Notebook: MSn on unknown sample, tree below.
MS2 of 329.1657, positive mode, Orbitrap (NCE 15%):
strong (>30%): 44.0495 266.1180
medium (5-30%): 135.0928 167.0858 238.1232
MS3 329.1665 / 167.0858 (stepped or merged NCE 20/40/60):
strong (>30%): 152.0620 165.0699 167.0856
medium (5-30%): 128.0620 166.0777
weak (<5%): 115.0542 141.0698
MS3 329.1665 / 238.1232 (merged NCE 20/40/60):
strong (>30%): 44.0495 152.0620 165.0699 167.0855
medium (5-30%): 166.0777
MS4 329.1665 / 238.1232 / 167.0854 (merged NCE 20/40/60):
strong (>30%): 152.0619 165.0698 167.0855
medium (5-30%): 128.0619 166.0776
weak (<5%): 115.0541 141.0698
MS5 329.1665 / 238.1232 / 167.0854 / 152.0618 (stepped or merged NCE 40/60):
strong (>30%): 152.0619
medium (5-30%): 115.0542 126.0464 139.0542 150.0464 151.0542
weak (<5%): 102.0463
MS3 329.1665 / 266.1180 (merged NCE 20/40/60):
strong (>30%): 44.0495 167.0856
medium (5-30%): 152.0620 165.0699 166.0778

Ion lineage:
C19H22FN2O2+, minus C6H11FN2O2 gives C13H11+
C19H22FN2O2+, minus C3H6FNO gives C16H16NO+, minus C3H5NO gives C13H11+, minus CH3 gives C12H8+
C19H22FN2O2+, minus C2H6FN gives C17H16NO2+
adduct: [M+H]+
formula: C19H21FN2O2
smiles: O=C(NC(C)C(=O)NCCF)C(c1ccccc1)c1ccccc1
